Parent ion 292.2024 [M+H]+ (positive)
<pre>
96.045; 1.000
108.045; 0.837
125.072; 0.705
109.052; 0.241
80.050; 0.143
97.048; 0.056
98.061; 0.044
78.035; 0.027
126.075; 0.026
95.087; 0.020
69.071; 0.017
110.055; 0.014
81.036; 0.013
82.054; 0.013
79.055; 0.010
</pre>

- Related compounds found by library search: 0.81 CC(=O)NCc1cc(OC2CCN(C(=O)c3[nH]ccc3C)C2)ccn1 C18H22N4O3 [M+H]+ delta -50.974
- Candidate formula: C16H25N3O2
- What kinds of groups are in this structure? amide, primary amine, pyridine
- Elucidated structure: NCC(C(=O)NCc1cncc(O)c1)C1CCCCCC1
- Instrument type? Bruker timsTOF Pro 2
- Energy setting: 60 eV
- Collision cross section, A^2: 178.9
